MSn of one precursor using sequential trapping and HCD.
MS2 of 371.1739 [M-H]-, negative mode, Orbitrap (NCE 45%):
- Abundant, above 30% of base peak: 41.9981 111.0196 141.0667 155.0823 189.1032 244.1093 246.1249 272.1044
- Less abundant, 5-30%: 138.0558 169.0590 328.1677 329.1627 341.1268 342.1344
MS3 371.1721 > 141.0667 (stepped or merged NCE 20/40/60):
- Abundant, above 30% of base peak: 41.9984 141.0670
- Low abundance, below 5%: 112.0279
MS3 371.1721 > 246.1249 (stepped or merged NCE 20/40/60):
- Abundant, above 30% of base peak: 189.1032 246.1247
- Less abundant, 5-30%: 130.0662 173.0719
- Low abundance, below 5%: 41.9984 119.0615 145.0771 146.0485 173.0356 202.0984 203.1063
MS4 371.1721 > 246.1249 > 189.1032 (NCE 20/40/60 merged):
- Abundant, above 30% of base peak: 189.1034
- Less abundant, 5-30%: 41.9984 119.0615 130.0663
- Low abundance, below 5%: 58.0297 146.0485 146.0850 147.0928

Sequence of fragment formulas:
C19H23N4O4- -(C13H14N2O2)-> C6H9N2O2-
C19H23N4O4- -(C6H7NO2)-> C13H16N3O2- -(C2H3NO)-> C11H13N2O-
Question: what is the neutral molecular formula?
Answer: C19H24N4O4
Question: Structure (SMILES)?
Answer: CCC1(C)NC(=O)N(CC(=O)Nc2ccc3c(c2)CCCN3C(C)=O)C1=O
